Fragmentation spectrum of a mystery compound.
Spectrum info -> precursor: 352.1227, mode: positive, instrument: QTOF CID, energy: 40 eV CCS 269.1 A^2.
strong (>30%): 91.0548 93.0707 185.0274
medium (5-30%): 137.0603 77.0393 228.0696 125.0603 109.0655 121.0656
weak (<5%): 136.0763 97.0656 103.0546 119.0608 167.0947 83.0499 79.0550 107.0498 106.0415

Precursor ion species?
[M+H]+
Mass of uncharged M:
351.1140
Q: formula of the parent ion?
C17H22NO5S+
Which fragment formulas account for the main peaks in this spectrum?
185.0274 C8H9O3S+, 137.0603 C8H9O2+, 93.0707 C7H9+, 91.0548 C7H7+, 77.0393 C6H5+
Formula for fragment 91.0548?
C7H7+
Which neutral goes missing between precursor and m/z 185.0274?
C9H13NO2
Key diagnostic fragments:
77.0393 = phenyl
Which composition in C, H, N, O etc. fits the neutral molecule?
C17H21NO5S
Equivalents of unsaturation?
8
Which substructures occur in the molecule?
methoxy; sulfonamide; benzene ring; morpholine; furan
Which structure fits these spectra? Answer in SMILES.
COc1ccc(C)cc1S(=O)(=O)N1CCOCC1c1ccc(C)o1
